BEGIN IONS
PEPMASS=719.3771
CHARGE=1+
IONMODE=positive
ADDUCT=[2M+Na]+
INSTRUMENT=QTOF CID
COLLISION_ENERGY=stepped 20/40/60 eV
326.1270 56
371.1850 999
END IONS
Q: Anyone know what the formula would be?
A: C21H24N4O
Q: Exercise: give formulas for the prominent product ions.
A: 371.1850 C21H24N4NaO+; 326.1270 C19H17N3NaO+
Q: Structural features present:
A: amide; tertiary amine; benzene ring; imidazole
Q: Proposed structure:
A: Cc1nc2c(C(=O)NCC3(N(C)C)Cc4ccccc4C3)cccc2[nH]1
